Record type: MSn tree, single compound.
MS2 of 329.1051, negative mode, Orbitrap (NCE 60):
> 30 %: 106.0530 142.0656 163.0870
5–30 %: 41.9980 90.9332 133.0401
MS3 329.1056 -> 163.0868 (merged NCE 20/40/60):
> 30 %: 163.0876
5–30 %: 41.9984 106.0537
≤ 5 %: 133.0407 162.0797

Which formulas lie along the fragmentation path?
C18H18ClN2O2- -(C9H7ClO)-> C9H11N2O-
Q: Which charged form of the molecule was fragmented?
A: [M-H]-
Q: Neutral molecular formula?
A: C18H19ClN2O2
Q: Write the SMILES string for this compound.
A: c1cc(NC(=O)CCc2ccccc2Cl)ccc1NC(=O)CC
